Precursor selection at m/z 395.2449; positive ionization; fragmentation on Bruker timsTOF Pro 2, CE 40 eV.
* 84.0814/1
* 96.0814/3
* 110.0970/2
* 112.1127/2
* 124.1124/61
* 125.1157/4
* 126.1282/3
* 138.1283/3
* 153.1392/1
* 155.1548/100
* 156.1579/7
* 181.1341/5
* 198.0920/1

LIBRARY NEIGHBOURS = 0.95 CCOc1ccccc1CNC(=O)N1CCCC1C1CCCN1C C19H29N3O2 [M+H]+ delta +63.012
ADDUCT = [M+H]+
CANDIDATE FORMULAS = C23H30N4O2 (+1.9 ppm), C18H36FN2O4P (-5.2 ppm), C20H34N4O2S (-6.7 ppm), C21H29F3N4 (+8.1 ppm); 45 CHNOPSFCl formulas within 10 ppm
FORMULA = C23H30N4O2
PRECURSOR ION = C23H31N4O2+
GROUPS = tertiary amine, urea, benzene ring, pyridine, pyrrolidine
SMILES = CN1CCCC1C1CCCN1C(=O)NCc1ccc(Cn2ccccc2=O)cc1
